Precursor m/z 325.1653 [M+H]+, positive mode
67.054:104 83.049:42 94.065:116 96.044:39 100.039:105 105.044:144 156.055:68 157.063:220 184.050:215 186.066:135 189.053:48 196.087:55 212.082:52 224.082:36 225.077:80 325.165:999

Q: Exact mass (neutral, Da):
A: 324.1586
Q: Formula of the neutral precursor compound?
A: C18H20N4O2
Q: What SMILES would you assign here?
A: O=C(c1cnc(-c2ccccn2)nc1)N(CC1CCOC1)C1CC1
Q: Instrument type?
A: Orbitrap ID-X, MSn scans merged into one pseudo-MS2
Q: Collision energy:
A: stepped or merged NCE 20/40/45/60
